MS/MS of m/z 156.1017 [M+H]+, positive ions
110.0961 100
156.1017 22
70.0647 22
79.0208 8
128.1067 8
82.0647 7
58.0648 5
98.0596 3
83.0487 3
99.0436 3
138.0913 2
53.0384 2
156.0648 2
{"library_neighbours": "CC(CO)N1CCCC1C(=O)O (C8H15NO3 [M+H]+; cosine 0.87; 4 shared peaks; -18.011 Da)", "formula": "C8H13NO2", "neutral_losses": "CO (carbon monoxide) to 128.1067; CH2O2 (formic acid (or H2O + CO)) to 110.0961", "smiles": "O=C(O)C1(NC2CC2)CCC1", "name": "1-(cyclopropylamino)cyclobutane-1-carboxylic acid", "instrument": "Orbitrap ID-X", "collision_energy": "NCE 15%"}
